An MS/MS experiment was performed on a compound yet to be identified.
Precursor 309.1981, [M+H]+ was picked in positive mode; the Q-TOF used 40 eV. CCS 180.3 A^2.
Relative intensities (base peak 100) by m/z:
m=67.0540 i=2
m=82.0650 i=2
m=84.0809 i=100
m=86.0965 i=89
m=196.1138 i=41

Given [M+H]+, one obtains M = 309.1981 - 1.0073 = 308.1908 Da.
16 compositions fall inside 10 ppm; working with C17H25FN2O2 (+2.7 ppm; RDBE 6).
Interpreting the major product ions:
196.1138 C11H15FNO+, loss of C6H11NO
86.0965 C5H12N+, loss of C12H14FNO2; leucine/isoleucine immonium
84.0809 C5H10N+, loss of C12H16FNO2; tetrahydropyridinium (piperidine type)
Product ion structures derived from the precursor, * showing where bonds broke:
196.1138 *N1CCC(Oc2ccc(F)cc2)CC1
86.0965 *C(N)CC(C)C
84.0809 *C(N)CC(C)C
Record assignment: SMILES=C(C(C)C)C(N)C(=O)N1CCC(Oc2ccc(F)cc2)CC1; formula=C17H25FN2O2
